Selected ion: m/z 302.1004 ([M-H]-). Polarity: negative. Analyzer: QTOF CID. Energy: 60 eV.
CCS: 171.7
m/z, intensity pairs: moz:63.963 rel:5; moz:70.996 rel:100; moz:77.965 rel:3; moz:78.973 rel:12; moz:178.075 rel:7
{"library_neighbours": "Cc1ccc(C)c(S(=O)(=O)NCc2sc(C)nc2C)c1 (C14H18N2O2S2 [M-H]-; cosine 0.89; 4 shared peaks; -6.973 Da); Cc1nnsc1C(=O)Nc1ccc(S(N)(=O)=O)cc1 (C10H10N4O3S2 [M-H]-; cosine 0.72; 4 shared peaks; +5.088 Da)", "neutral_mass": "303.1075", "formula": "C12H21N3O2S2", "groups": "sulfonamide; piperidine; thiazole", "smiles": "Cc1nc(C)c(CNS(=O)(=O)N2CCC(C)CC2)s1"}
